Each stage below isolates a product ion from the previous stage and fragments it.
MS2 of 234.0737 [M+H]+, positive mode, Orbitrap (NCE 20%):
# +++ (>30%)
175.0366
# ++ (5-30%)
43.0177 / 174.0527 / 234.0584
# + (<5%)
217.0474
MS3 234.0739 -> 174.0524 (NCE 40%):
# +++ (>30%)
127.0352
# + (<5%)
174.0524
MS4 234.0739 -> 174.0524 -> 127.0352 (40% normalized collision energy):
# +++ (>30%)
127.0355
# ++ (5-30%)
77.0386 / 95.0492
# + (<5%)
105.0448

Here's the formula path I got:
C10H11F3NO2+ -(C2H4O2)-> C8H7F3N+ -(CH2FN)-> C7H5F2+
1. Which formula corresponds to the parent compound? C10H10F3NO2
2. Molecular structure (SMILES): NC(CC(=O)O)c1ccc(C(F)(F)F)cc1
